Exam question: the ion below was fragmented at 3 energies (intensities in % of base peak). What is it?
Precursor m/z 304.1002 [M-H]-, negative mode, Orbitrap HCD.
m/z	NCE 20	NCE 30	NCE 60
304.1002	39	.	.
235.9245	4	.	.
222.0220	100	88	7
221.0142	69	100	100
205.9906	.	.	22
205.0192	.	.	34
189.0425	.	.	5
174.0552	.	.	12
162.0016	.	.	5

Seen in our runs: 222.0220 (C10H8NO3S-) tops the low-energy scan, 221.0142 (C10H7NO3S-) tops the high-energy scan.
Q: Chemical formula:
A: C16H19NO3S
Q: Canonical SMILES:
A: C1([S+]([O-])c2c(O)c3ccccc3n(C)c2=O)CCCCC1
